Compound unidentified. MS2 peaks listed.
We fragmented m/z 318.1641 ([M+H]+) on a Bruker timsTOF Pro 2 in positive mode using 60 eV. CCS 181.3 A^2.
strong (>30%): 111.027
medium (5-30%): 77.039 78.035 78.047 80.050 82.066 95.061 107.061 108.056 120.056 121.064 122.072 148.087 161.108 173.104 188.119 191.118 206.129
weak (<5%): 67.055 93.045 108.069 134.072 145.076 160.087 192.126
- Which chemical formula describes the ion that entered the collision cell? C17H24N3OS+
- Assign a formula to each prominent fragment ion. 206.129 C11H16N3O+; 161.108 C10H13N2+; 122.072 C6H8N3+; 120.056 C6H6N3+; 111.027 C6H7S+; 107.061 C6H7N2+; 78.047 C6H6+; 77.039 C6H5+
- Fragment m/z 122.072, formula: C6H8N3+
- Deduce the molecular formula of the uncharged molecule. C17H23N3OS
- how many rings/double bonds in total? 8
- What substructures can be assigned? alcohol; pyridine; piperidine; thiophene
- Best-matching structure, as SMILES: Cc1ccc(CNc2ccc(N3CCC(CO)CC3)cn2)s1
